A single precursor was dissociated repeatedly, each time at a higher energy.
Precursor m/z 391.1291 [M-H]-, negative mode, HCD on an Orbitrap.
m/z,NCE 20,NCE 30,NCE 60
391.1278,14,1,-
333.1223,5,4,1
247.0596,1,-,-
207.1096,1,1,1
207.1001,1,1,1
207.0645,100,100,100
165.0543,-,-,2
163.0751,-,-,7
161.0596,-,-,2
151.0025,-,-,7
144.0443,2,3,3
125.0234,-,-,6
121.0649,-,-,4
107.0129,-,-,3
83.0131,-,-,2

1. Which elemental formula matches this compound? C22H20N2O5
2. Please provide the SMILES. CC1(C)CC(=O)c2c(O)cc(OCC(=O)Nc3cccc4ncccc34)cc2O1
